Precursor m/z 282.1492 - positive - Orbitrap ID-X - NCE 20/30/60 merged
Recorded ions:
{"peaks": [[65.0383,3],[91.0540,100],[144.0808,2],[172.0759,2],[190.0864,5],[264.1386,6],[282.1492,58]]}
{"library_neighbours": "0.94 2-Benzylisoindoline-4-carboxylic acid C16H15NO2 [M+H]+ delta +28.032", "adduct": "[M+H]+", "candidate_formulas": "C9H21FN5O2P (+0.8 ppm), C18H19NO2 (+1.2 ppm), C13H22F3NS (-2.1 ppm), C10H23N3O4S (+3.5 ppm); 10 CHNOPSFCl formulas within 5 ppm", "formula": "C18H19NO2", "fragments": "264.1386 C18H18NO+; 190.0864 C11H12NO2+; 91.0540 C7H7+", "groups": "carboxylic acid; tertiary amine; benzene ring; pyrrolidine", "smiles": "c1ccccc1C1CN(Cc2ccccc2)CC1C(=O)O"}
